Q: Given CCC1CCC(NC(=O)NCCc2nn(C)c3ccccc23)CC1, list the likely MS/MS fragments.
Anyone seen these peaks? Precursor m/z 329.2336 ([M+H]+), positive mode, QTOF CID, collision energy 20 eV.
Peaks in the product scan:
{"peaks": {"128.1441": 106,"159.0926": 304,"176.1194": 1000,"202.0981": 713,"329.2345": 204}}
